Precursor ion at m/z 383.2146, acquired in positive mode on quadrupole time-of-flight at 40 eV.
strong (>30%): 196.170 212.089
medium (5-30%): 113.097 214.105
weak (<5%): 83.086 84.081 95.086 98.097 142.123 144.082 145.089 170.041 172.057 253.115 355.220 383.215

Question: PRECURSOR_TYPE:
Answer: [M+H]+
Question: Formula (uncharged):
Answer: C20H28F2N2O3
Question: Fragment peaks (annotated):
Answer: 214.105 C11H14F2NO+; 212.089 C11H12F2NO+; 196.170 C12H22NO+; 113.097 C7H13O+; 98.097 C6H12N+; 95.086 C7H11+
Question: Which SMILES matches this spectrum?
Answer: CN(CCC1CCOCC1)C1CCCN(c2ccc(OC(F)F)cc2)C1=O
Question: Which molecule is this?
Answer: 1-[4-(difluoromethoxy)phenyl]-3-{methyl[2-(oxan-4-yl)ethyl]amino}piperidin-2-one
